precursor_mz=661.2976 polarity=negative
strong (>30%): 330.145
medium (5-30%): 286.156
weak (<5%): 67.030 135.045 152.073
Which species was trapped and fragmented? [2M-H]-. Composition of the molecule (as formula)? C17H21N3O4. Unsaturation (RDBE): 9. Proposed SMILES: o1c(C)c(C)c(C(=O)N2CCC(n3cc(C(=O)O)cn3)CC2)c1C. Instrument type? Bruker timsTOF Pro 2. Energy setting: 40 eV. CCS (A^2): 275.6.
